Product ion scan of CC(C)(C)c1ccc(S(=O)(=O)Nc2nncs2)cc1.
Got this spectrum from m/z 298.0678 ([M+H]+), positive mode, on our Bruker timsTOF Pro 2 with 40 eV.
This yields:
mass=161.1075;height=19
mass=151.1122;height=3
mass=133.1015;height=84
mass=131.0858;height=16
mass=118.0778;height=14
mass=117.0702;height=13
mass=115.0545;height=10
mass=107.0863;height=3
mass=105.0702;height=100
mass=103.0550;height=5
mass=93.0704;height=11
mass=91.0546;height=78
mass=79.0545;height=8
mass=77.0392;height=9
CCS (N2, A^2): 243.1
